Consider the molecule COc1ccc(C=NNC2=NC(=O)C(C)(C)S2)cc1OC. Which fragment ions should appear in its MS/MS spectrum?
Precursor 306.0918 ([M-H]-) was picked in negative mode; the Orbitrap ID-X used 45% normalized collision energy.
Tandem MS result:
strong (>30%): 133.0170 148.0406 [C8H6NO2-]
medium (5-30%): 57.9755 [CNS-] 68.0014 [C2N2O-] 143.0287 [C5H7N2OS-] 144.0124 204.0784 [C10H10N3O2-] 276.0456 [C12H10N3O3S-] 291.0692 [C13H13N3O3S-] 306.0914 [C14H16N3O3S-]
